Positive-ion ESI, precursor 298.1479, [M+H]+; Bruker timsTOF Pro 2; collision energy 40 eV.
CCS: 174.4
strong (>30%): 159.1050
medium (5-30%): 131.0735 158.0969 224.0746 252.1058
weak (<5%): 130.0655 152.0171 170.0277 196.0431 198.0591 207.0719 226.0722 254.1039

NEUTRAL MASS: 297.1399
PRECURSOR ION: C15H24NO3S+
FRAGMENTS: 252.1058 C13H18NO2S+; 224.0746 C11H14NO2S+; 159.1050 C11H13N+; 158.0969 C11H12N+; 131.0735 C9H9N+
NEUTRAL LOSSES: C2H6O (ethanol) to 252.1058
FORMULA: C15H23NO3S
RDBE: 5
GROUPS: aniline nitrogen, benzene ring, piperidine
SMILES: CCOC1CCCN(c2ccc(S(=O)(=O)CC)cc2)C1
